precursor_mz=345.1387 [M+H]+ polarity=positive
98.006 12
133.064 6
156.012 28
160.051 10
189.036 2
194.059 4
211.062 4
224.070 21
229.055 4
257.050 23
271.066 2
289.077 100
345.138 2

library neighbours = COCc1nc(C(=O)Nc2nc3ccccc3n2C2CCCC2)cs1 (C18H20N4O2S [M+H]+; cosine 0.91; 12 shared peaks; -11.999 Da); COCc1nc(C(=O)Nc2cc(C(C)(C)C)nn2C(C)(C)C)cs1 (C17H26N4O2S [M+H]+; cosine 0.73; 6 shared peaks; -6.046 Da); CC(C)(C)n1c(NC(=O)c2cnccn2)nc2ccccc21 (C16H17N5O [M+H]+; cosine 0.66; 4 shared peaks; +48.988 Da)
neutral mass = 344.1307
candidate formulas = C14H27ClFO4P (-1.5 ppm), C17H20N4O2S (+2.1 ppm), C11H20ClF3N6O (-7.3 ppm), C13H24Cl2F2N4 (-9.3 ppm); 74 CHNOPSFCl formulas within 10 ppm
formula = C17H20N4O2S
fragments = 289.077 C13H13N4O2S+; 257.050 C12H9N4OS+; 229.055 C11H9N4S+; 160.051 C8H6N3O+; 156.012 C6H6NO2S+; 98.006 C4H4NS+
smiles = COCc1nc(C(=O)Nc2nc3ccccc3n2C(C)(C)C)cs1
instrument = Bruker timsTOF Pro 2
collision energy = stepped 20/40/60 eV
ccs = 182.3
